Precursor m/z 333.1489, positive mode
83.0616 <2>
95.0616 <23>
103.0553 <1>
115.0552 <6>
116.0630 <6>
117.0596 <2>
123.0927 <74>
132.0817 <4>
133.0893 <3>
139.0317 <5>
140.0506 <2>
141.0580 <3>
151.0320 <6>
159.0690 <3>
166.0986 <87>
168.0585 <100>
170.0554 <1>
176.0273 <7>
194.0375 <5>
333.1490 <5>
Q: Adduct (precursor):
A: [M+H]+
Q: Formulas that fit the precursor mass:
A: C16H26Cl2N2O (-1.8 ppm), C17H21ClN4O (+3.7 ppm), C12H26F2N2O2S2 (+3.8 ppm), C13H27F2O3PS (+8.9 ppm), C10H17F5N6O (+9.7 ppm); 58 CHNOPSFCl formulas within 10 ppm
Q: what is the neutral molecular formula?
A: C17H21ClN4O
Q: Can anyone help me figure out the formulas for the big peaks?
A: 176.0273 C10H7ClN+; 168.0585 C9H11ClN+; 151.0320 C9H8Cl+; 139.0317 C8H8Cl+; 123.0927 C7H11N2+; 116.0630 C9H8+; 115.0552 C9H7+; 95.0616 C5H7N2+
Q: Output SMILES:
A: Cc1cc(CC(C)NC(=O)N2CCc3c(Cl)cccc3C2)n[nH]1
Q: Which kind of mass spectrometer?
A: Bruker timsTOF Pro 2
Q: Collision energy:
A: stepped 20/40/60 eV
Q: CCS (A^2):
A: 182.7
